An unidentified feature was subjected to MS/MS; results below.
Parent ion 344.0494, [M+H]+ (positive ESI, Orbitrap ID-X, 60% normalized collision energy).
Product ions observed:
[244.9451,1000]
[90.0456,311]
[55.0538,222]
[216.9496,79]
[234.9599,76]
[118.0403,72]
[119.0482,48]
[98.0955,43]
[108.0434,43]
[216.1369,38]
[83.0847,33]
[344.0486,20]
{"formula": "C14H18INO", "smiles": "Cc1ccc(C(=O)N2CCCCCC2)cc1I", "name": "1-(3-iodo-4-methylbenzoyl)azepane"}
